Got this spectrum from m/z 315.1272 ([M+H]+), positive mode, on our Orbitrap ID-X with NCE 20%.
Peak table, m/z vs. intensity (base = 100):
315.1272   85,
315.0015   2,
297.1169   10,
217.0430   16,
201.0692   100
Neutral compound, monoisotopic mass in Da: 314.1201. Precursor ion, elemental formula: C16H19N4OS+. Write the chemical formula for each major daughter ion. 297.1169 C16H17N4S+. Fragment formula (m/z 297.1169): C16H17N4S+. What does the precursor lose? H2O (water) to 297.1169. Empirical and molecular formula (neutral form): C16H18N4OS. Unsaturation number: 10. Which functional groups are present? amide; benzene ring; indole; thiazole. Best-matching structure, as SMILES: CC(C)CNc1nc(C(=O)Nc2cccc3[nH]ccc23)cs1.
